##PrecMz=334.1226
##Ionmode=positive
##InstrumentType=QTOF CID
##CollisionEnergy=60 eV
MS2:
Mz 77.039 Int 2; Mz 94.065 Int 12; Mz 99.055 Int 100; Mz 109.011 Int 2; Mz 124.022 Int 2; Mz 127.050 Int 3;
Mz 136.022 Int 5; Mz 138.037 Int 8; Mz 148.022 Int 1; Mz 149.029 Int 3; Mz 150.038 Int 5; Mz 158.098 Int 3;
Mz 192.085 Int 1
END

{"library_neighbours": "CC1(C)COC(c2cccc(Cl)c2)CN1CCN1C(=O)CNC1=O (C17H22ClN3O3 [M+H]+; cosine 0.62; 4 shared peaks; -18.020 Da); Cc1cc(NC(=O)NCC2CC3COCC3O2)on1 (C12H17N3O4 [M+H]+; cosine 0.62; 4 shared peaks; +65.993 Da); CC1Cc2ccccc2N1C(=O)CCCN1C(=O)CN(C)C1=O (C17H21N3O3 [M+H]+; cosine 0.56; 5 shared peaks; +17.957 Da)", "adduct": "[M+H]+", "candidate_formulas": "C16H19N3O3S (+1.8 ppm), C11H14F3N7O2 (-2.4 ppm), C10H22Cl2FN5O2 (+5.6 ppm), C8H24ClN7OS2 (-5.7 ppm), C13H20F5NOS (-9.8 ppm); 68 CHNOPSFCl formulas within 10 ppm", "formula": "C16H19N3O3S", "rdbe": "9", "smiles": "C(C(=O)N1CCC(C)Sc2ccccc21)N1C(=O)CN(C)C1=O"}
